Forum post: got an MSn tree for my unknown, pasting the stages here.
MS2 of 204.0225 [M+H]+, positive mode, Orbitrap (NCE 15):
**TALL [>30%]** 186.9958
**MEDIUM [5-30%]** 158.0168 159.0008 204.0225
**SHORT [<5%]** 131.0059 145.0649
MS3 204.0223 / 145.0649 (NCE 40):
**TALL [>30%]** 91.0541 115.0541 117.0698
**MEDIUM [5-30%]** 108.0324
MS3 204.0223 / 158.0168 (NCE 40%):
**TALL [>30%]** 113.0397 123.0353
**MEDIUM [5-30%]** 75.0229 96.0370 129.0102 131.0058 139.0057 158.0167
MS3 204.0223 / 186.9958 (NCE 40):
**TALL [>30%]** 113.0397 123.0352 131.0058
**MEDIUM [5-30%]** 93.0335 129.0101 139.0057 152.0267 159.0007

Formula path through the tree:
C8H8ClFNO2+, minus CH2O2 gives C7H6ClFN+
C8H8ClFNO2+, minus H3N gives C8H5ClFO2+
Formula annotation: C8H7ClFNO2
Deduced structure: NC(C(=O)O)c1ccc(Cl)c(F)c1
